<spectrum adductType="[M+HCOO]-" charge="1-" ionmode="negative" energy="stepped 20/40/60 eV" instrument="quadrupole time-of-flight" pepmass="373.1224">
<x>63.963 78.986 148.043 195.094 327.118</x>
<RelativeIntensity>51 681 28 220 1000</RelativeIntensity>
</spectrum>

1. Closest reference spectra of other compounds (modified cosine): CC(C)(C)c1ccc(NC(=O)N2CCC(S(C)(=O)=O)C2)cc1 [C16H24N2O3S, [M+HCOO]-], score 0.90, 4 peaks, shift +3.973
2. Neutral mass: 328.1257
3. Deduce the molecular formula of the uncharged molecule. C15H21FN2O3S
4. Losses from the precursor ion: CH2O2 (formic acid from the adduct) to 327.118
5. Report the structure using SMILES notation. c1cc(C(C)NC(=O)N2CCC(S(C)(=O)=O)C2)cc(F)c1C
